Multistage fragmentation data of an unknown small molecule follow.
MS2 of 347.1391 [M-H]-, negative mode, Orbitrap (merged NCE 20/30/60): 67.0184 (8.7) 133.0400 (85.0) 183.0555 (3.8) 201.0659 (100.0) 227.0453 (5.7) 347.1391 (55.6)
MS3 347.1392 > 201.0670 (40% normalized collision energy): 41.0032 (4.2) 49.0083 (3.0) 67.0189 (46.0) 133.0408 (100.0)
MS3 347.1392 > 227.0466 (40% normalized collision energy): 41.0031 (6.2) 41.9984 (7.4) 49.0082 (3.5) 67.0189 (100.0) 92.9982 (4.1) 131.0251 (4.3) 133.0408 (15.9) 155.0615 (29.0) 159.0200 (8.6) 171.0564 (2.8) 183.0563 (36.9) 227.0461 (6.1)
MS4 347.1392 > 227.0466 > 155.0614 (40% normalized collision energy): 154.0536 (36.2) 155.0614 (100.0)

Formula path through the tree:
C21H19N2O3- -(C10H10O)-> C11H9N2O2-
C21H19N2O3- -(C9H12)-> C12H7N2O3- -(C2O3)-> C10H7N2-
Q: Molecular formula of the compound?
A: C21H20N2O3
Q: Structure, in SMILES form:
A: CCC(C(=O)Nc1ccccc1NC(=O)c1ccco1)c1ccccc1
